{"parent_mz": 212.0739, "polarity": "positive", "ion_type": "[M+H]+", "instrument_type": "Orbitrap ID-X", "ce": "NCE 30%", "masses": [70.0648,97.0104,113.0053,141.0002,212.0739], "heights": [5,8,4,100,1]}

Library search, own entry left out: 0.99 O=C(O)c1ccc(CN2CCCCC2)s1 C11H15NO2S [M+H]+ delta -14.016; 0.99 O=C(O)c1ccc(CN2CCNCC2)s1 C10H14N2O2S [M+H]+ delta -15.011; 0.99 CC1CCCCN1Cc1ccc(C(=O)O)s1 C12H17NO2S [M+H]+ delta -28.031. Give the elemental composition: C10H13NO2S. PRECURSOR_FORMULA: C10H14NO2S+. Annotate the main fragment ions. 141.0002 C6H5O2S+, 113.0053 C5H5OS+, 97.0104 C5H5S+, 70.0648 C4H8N+. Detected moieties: carboxylic acid; tertiary amine; pyrrolidine; thiophene. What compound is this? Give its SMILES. O=C(O)c1ccc(CN2CCCC2)s1.
